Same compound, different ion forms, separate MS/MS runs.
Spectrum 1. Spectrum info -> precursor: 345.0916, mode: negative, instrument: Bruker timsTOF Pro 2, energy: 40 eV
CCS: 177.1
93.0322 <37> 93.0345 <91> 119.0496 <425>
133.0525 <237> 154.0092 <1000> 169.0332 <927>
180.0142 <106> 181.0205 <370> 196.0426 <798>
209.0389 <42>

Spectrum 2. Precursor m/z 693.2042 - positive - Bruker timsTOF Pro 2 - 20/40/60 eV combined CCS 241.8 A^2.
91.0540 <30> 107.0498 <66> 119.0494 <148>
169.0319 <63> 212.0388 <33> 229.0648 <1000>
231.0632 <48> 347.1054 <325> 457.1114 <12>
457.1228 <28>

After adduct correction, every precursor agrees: 346.0989 from 345.0916 as [M-H]-, 346.0985 from 693.2042 as [2M+H]+.
Which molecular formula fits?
C17H18N2O4S
Interpreted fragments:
from the [2M+H]+ precursor, 212.0388 C9H10NO3S+; 169.0319 C8H9O2S+; 119.0494 C8H7O+; 107.0498 C7H7O+
Candidate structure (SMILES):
CS(=O)(=O)c1ccc(CNC(=O)NC2COc3ccccc32)cc1
